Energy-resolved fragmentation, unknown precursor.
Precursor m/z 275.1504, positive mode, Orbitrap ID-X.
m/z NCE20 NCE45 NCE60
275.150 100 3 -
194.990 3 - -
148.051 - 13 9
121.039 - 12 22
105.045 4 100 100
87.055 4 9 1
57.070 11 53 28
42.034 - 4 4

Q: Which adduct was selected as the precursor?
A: [M+H]+
Q: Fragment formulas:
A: 148.051 C7H6N3O+; 57.070 C4H9+
Q: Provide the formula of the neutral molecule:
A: C14H18N4O2
Q: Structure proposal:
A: CC(NC(=O)C(C)(C)C)c1nc(-c2ccncc2)no1
